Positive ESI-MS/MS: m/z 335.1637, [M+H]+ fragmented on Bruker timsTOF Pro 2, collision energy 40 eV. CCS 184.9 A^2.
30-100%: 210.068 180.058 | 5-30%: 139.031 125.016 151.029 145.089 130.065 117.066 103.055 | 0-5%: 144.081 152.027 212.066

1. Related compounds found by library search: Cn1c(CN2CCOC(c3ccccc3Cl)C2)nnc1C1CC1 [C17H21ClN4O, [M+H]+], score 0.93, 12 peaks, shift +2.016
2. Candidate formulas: C17H23ClN4O (+1.2 ppm), C10H22N8O3S (+8.6 ppm), C23H20F2 (+9.3 ppm); 48 CHNOPSFCl formulas within 10 ppm
3. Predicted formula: C17H23ClN4O
4. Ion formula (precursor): C17H24ClN4O+
5. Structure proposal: CC(C)Cn1ncnc1CN1CCOC(c2cccc(Cl)c2)C1
6. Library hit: 2-(3-chlorophenyl)-4-{[1-(2-methylpropyl)-1H-1,2,4-triazol-5-yl]methyl}morpholine
